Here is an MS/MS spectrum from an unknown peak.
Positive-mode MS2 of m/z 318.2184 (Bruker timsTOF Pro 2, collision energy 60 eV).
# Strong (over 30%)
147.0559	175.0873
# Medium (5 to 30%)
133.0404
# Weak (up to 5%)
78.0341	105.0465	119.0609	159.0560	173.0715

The [M+H]+ assignment implies a neutral mass of 318.2184 - 1.0073 = 317.2111 Da.
Note: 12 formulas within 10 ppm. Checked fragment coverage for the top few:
C18H27N3O2 +2.5 ppm, 99%
C8H25F2N9O2 +3.8 ppm, 63%
C13H28ClN7 +5.2 ppm, 12%
Fragment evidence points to C18H27N3O2; deviation +2.5 ppm, 7 rings plus double bonds.
Major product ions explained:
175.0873 C10H11N2O+, loss of C8H17NO
159.0560 C9H7N2O+, loss of C9H21NO
147.0559 C8H7N2O+, loss of C10H21NO
133.0404 C7H5N2O+, loss of C11H23NO
Final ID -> CC(C)COC1CCN(C(=O)Nc2cnc3c(c2)CCCC3)C1 | C18H27N3O2
